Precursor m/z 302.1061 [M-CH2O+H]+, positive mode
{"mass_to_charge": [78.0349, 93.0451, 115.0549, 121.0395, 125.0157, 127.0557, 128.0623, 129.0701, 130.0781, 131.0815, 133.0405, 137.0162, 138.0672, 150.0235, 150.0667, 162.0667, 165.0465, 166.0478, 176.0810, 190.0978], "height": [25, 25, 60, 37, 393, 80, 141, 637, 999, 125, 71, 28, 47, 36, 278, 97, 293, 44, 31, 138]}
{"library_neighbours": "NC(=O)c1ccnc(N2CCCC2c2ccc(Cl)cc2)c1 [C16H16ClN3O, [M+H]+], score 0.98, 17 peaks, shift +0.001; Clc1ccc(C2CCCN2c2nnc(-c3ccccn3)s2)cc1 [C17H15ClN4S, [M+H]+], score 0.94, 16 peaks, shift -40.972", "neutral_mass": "331.1088", "formula": "C17H18ClN3O2", "precursor_ion": "C16H17ClN3O+", "fragments": "130.0781 C10H10+; 129.0701 C10H9+; 125.0157 C7H6Cl+", "smiles": "Cc1[nH]cnc1CNC(=O)C1CC12CCOc1ccc(Cl)cc12", "instrument": "Bruker timsTOF Pro 2", "collision_energy": "40 eV", "ccs": "171.9"}
